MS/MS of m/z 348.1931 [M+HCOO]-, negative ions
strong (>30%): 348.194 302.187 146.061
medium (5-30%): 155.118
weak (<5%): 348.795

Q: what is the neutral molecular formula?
C17H25N3O2
Give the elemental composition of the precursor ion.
C18H26N3O4-
Peak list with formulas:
302.187 C17H24N3O2-, 155.118 C8H15N2O-, 146.061 C9H8NO-
Q: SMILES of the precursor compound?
NC(=O)c1cccc(CCNC(=O)NCCC2CCCC2)c1
MS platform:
Bruker timsTOF Pro 2
Which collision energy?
20 eV
CCS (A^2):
183.4
